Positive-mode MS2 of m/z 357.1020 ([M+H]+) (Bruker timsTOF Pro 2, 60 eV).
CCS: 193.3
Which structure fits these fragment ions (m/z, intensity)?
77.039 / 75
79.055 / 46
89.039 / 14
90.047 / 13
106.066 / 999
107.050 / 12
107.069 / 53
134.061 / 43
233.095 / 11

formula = C17H16N4O3S
fragments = 134.061 C8H8NO+, 106.066 C7H8N+, 79.055 C6H7+, 77.039 C6H5+
diagnostic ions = 77.039 = phenyl
smiles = CS(=O)(=O)c1ccc2ncnc(NCc3ccc(C(N)=O)cc3)c2c1
